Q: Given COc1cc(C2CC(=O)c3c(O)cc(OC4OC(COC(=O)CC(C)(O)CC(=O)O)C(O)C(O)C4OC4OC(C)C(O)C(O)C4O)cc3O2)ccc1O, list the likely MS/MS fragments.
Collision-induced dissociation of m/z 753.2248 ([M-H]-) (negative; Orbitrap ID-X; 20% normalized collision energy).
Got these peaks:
dominant (30-100%): m/z 57.0342; 101.0241; 301.0700; 609.1813; 651.1926
intermediate (5-30%): m/z 99.0448; 125.0239; 753.2261
